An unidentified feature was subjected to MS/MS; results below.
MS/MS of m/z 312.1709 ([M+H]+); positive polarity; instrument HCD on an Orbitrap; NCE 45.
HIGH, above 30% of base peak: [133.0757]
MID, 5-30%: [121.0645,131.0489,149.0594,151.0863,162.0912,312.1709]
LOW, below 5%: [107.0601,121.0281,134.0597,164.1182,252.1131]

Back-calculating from [M+H]+, 312.1709 - 1.0073 yields a neutral mass of 311.1636 Da.
13 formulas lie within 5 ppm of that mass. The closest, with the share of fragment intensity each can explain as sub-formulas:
C18H21N3O2 +0.8 ppm, 100%
C11H21N9S -1.4 ppm, 58%
C15H22FN3O3 -2.9 ppm, 98%
C13H22ClN7 +3.5 ppm, 63%
C16H26NO3P -4.5 ppm, 35%
Candidate C18H21N3O2 preferred (+0.8 ppm, RDBE 10); candidates such as C15H22FN3O3 achieve the same coverage only with more heteroatom kinds.
Explained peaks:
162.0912 C10H12NO+, loss of C8H10N2O
149.0594 C9H9O2+, loss of C9H13N3
134.0597 C8H8NO+, loss of C10H14N2O
133.0757 C8H9N2+, loss of C10H13NO2
131.0489 C9H7O+, loss of C9H15N3O
121.0645 C8H9O+, loss of C10H13N3O
121.0281 C7H5O2+, loss of C11H17N3
107.0601 C6H7N2+, loss of C12H15NO2
Fragment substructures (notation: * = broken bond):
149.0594 *C(=O)c1ccccc1OCC
134.0597 *c1ccccc1C(=O)N(*)C
133.0757 *C1CN(c2ccccn2)C1
121.0645 *c1ccccc1OCC
Output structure CCOc1ccccc1C(=O)N(C)C1CN(c2ccccn2)C1, formula C18H21N3O2.
